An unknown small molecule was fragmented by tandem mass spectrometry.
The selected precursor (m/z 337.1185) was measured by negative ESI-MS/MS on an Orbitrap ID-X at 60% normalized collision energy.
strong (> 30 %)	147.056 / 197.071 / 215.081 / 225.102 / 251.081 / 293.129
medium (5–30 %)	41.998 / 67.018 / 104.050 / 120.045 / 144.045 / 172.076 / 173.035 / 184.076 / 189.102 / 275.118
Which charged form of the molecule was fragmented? [M-H]-
Calculate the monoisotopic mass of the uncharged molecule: 338.1267
Precursor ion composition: C19H17N2O4-
Fragment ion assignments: 293.129 C18H17N2O2-, 251.081 C15H11N2O2-, 225.102 C14H13N2O-, 215.081 C12H11N2O2-, 197.071 C12H9N2O-, 147.056 C8H7N2O-, 120.045 C7H6NO-, 41.998 CNO-
Peak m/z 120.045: C7H6NO-
From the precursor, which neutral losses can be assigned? CO2 (carbon dioxide) to 293.129
Diagnostic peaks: 41.998 = cyanate
Molecular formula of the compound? C19H18N2O4
How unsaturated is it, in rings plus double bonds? 12
Substructures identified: carboxylic acid, amide, benzene ring
Report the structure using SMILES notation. Cc1ccc(NC(=O)c2ccccc2C(=O)O)cc1NC(=O)C1CC1
